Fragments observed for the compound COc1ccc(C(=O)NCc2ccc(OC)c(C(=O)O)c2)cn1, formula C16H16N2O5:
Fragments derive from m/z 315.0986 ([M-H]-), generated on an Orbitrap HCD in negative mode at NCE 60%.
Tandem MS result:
big peaks (over 30%):
41.998
mid-size peaks (5 to 30%):
119.050; 151.051
small peaks (up to 5%):
76.019; 94.029
